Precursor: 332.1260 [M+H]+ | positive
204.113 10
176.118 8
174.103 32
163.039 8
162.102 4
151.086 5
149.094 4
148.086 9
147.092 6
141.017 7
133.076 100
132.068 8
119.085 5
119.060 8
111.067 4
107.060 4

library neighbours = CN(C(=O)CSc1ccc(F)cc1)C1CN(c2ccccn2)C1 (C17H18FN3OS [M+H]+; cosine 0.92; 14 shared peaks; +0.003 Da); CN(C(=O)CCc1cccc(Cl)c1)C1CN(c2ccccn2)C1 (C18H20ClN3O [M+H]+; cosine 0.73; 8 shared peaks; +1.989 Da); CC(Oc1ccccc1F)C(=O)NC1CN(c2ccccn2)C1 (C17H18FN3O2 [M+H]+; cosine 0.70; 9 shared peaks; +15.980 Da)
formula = C16H18ClN5O
name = 1-(2-chlorophenyl)-3-methyl-3-[1-(6-methylpyridazin-3-yl)azetidin-3-yl]urea
smiles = Cc1ccc(N2CC(N(C)C(=O)Nc3ccccc3Cl)C2)nn1
instrument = Orbitrap ID-X
collision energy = 45% (normalized)
